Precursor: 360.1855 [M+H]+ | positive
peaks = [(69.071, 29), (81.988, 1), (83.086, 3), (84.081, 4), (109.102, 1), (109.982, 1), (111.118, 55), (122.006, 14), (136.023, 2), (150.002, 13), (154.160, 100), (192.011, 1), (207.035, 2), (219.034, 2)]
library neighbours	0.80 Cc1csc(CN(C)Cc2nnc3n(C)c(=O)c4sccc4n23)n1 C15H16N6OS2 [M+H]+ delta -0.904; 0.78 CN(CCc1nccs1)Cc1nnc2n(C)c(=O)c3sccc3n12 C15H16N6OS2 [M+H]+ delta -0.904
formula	C18H25N5OS
rdbe	9
smiles	CN(Cc1nnc2n(C)c(=O)c3sccc3n12)C1CCC(C)(C)CC1
instrument	Bruker timsTOF Pro 2
collision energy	60 eV
ccs	191.9
